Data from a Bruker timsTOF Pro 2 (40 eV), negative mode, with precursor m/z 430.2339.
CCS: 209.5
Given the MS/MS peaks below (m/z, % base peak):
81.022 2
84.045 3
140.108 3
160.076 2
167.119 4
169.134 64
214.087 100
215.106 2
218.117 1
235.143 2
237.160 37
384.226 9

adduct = [M+HCOO]-
candidate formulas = C22H31N3O3 (-2.2 ppm), C16H37Cl2N5O (-4.7 ppm), C20H28FN7 (-8.6 ppm); 43 CHNOPSFCl formulas within 10 ppm
formula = C22H31N3O3
fragments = 237.160 C13H21N2O2-; 214.087 C13H12NO2-; 169.134 C9H17N2O-
smiles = Cc1ccc(CN2CC(C(=O)N3CCC(NC(=O)C(C)C)CC3)CC2=O)cc1
